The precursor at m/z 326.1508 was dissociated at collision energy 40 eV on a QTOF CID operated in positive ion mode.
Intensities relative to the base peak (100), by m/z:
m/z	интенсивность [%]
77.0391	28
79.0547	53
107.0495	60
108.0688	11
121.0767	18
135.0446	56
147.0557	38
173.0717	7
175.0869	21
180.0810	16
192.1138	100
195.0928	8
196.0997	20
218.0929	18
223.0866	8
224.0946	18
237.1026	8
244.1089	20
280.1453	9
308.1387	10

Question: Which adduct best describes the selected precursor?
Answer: [M+H]+
Question: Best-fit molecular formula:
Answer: C18H19N3O3
Question: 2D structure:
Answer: O=C(Nc1cccc(N2CCCNC2=O)c1)C1CC1c1ccco1
